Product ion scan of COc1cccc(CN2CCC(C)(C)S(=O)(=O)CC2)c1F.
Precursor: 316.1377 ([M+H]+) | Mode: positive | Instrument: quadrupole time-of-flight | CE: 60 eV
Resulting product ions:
- DOMINANT (30-100%): 139.0560 [C8H8FO+],109.0455 [C7H6F+],96.0377 [C6H5F+]
- INTERMEDIATE (5-30%): 83.0302 [C5H4F+],124.0324 [C7H5FO+],91.0549,105.0343,77.0395,194.0980 [C11H13FNO+],164.0877 [C10H11FN+],95.0299 [C6H4F+]
- MINOR (0-5%): 123.0248 [C7H4FO+],104.0627,89.0394,179.0750,70.0223
Ion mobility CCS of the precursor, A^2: 169.1
